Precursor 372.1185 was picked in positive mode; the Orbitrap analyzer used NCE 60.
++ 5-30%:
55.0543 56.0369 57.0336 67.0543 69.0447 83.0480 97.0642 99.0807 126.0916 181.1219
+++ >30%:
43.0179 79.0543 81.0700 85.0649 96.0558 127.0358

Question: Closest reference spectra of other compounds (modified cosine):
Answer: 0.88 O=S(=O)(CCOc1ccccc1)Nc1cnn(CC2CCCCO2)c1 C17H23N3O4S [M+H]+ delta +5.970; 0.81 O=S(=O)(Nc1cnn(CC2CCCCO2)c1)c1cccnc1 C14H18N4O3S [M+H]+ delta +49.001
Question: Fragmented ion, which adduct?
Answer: [M+H]+
Question: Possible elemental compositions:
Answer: C15H21ClF3NO4 (+0.3 ppm), C10H21N5O8S (+0.4 ppm), C16H19F2N3O3S (-0.8 ppm), C13H17F4N3O5 (+2.1 ppm), C12H22ClF4NO5 (-2.8 ppm); 56 CHNOPSFCl formulas within 5 ppm
Question: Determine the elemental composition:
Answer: C16H19F2N3O3S
Question: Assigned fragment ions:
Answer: 127.0358 C7H5F2+, 96.0558 C4H6N3+, 85.0649 C5H9O+, 81.0700 C6H9+, 43.0179 C2H3O+
Question: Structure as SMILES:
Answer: O=S(=O)(Cc1cc(F)ccc1F)Nc1cnn(CC2CCCCO2)c1
